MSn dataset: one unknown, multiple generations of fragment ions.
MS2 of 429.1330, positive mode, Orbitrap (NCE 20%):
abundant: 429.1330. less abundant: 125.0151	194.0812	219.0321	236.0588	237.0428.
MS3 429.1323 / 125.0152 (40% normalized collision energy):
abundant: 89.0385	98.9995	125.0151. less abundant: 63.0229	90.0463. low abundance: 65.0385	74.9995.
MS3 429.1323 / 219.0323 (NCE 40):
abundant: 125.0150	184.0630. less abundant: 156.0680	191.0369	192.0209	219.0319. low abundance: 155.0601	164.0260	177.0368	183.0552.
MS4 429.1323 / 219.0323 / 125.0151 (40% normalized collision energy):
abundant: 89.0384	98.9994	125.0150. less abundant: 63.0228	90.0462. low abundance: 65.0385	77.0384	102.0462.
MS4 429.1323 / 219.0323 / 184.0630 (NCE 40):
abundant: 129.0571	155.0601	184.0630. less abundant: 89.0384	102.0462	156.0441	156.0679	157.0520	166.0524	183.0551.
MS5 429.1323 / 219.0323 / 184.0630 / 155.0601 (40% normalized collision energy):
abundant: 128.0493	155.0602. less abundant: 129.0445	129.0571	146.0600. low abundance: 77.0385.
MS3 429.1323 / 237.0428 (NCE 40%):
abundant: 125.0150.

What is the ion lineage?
C21H22ClN4O4+, minus C14H16N4O4 gives C7H6Cl+
C21H22ClN4O4+, minus C10H14N2O3 gives C11H8ClN2O+, minus C4H2N2O gives C7H6Cl+
C21H22ClN4O4+, minus C10H14N2O3 gives C11H8ClN2O+, minus Cl gives C11H8N2O+, minus CHO gives C10H7N2+
1. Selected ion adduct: [M+H]+
2. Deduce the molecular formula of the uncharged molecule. C21H21ClN4O4
3. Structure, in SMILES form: c1cc(C=NNC(=O)c2ccn(Cc3ccc(Cl)cc3)n2)c(OC)c(OC)c1OC
